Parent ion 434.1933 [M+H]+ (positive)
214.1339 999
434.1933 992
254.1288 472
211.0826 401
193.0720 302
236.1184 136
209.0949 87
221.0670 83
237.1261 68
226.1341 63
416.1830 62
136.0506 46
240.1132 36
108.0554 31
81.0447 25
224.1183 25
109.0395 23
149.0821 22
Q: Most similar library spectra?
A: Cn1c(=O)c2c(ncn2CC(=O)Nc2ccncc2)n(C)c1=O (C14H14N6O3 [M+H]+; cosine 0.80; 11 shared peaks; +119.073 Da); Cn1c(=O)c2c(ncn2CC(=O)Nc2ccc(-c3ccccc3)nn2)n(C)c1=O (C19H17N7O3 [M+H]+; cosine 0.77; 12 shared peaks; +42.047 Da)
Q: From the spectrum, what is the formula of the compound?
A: C22H23N7O3
Q: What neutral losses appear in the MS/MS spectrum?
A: H2O (water) to 416.1830
Q: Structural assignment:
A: Cn1c(=O)c2c(ncn2CC(=O)Nc2ccccc2-c2cn3c(n2)CCCC3)n(C)c1=O
Q: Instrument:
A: Orbitrap ID-X
Q: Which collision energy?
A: merged NCE 20/45/60
